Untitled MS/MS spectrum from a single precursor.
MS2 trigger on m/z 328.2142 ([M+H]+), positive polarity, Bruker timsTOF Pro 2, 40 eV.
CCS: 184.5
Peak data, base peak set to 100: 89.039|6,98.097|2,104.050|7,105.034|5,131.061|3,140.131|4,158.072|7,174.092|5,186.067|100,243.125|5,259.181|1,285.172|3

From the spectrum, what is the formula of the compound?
C18H25N5O
Canonical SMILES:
CCCN1CCCN(C(=O)c2ccc(Cn3cncn3)cc2)CC1
Name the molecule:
1-propyl-4-{4-[(1H-1,2,4-triazol-1-yl)methyl]benzoyl}-1,4-diazepane
